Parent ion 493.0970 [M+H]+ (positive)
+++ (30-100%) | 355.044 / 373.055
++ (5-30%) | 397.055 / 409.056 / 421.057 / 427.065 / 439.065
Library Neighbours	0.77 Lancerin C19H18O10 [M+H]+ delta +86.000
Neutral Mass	492.0904
Formula	C22H20O13
Fragments	397.055 C20H13O9+, 373.055 C18H13O9+, 355.044 C18H11O8+
Smiles	Cc1c(C(=O)O)c(O)cc2c1C(=O)c1c(O)c(C3OC(CO)C(O)C(O)C3O)c(O)c(O)c1C2=O
Name	Carminic acid
Instrument	Orbitrap ID-X
Collision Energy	NCE 20
